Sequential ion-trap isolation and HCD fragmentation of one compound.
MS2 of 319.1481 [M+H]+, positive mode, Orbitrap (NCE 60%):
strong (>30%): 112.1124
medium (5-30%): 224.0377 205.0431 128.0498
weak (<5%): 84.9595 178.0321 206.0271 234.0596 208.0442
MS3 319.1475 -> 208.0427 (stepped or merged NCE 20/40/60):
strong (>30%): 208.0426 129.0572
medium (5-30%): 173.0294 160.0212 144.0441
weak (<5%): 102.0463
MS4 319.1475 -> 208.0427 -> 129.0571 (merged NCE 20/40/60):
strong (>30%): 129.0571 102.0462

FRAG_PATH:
C17H23N2O2S+ -(C7H13N)-> C10H10NO2S+ -(CH3O2S)-> C9H7N+
FORMULA	C17H22N2O2S
SMILES	CC(CS(=O)(=O)c1cccc2cccnc12)N1CCCCC1
